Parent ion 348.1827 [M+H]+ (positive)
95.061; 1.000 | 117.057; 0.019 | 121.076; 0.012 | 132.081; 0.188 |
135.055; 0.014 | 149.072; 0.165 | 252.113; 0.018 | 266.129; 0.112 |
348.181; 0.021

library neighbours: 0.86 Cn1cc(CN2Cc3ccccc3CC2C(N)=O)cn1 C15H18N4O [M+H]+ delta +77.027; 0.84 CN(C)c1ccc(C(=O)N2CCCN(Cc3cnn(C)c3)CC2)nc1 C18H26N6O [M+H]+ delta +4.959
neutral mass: 347.1746
formula: C20H21N5O
rdbe: 13
groups: amide, benzene ring, pyridine, pyrazole
smiles: CN(Cc1cnn(C)c1)c1ncccc1C(=O)N1CCc2ccccc21
name: 3-(2,3-dihydro-1H-indole-1-carbonyl)-N-methyl-N-[(1-methyl-1H-pyrazol-4-yl)methyl]pyridin-2-amine
instrument: Bruker timsTOF Pro 2
collision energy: 20/40/60 eV combined
ccs: 184.3
